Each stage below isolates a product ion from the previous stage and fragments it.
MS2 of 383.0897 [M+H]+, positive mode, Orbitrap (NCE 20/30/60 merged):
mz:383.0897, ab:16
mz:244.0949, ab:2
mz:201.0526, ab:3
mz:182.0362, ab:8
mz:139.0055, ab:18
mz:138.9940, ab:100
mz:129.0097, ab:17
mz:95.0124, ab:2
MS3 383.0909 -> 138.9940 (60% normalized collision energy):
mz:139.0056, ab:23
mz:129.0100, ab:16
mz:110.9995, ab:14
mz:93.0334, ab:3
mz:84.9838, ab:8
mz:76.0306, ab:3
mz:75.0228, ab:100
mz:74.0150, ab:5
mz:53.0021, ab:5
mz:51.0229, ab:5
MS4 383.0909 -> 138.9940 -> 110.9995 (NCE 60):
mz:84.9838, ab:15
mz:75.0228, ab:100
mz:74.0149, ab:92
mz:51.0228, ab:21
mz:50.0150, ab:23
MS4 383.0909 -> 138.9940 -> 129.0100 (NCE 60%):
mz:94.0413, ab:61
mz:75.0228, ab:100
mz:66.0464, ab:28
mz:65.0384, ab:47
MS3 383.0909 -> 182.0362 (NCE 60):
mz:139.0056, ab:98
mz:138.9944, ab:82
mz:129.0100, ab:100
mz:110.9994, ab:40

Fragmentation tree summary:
C19H16ClN4O3+ -(C12H12N4O2)-> C7H4ClO+ -(CO)-> C6H4Cl+
C19H16ClN4O3+ -(C10H7N3O2)-> C9H9ClNO+
Question: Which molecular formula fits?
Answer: C19H15ClN4O3
Question: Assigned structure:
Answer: N#Cc1nc(-c2ccco2)oc1N1CCN(C(=O)c2cccc(Cl)c2)CC1
